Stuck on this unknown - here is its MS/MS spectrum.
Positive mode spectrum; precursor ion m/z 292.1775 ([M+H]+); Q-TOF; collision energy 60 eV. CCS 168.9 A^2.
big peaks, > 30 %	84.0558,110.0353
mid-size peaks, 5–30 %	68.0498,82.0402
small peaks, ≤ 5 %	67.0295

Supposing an [M+H]+ ion, M works out to 292.1775 - 1.0073 = 291.1702 Da.
Within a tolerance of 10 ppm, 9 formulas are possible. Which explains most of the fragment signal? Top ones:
C11H22FN5O3 -1.5 ppm, 70%
C14H21N5O2 +2.4 ppm, 100%
C9H22ClN9 +5.3 ppm, 100%
Spectrum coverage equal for C14H21N5O2 and C9H22ClN9. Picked C14H21N5O2, +2.4 ppm, RDBE 7.
Explained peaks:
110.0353 C4H4N3O+, loss of C10H18N2O
84.0558 C3H6N3+, loss of C11H16N2O2
82.0402 C3H4N3+, loss of C11H18N2O2
68.0498 C4H6N+, loss of C10H16N4O2
67.0295 C3H3N2+, loss of C11H19N3O2
Identification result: 3-(1-butyl-1H-pyrazol-5-yl)-1-[(3,5-dimethyl-1,2-oxazol-4-yl)methyl]urea (C14H21N5O2) with SMILES n1(CCCC)nccc1NC(=O)NCc1c(C)noc1C.
